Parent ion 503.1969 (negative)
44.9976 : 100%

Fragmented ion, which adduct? [M+HCOO]-
Neutral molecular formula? C23H30N4O4S
Predicted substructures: amide, sulfonamide, benzene ring, piperidine
Tentative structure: CCc1ccc(-c2nn(C)c(=O)c3c2CCCC3)cc1S(=O)(=O)N1CCC(C(N)=O)CC1
MS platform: Orbitrap ID-X
Which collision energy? NCE 15
